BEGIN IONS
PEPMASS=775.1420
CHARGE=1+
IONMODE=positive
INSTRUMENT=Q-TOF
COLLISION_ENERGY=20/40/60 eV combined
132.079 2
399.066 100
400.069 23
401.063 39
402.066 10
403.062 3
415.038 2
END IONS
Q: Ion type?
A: [2M+Na]+
Q: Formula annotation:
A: C17H17ClN4O2S
Q: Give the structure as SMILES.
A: Clc1ccc(-c2nc(CSc3nnc(C4CCCCC4)o3)no2)cc1
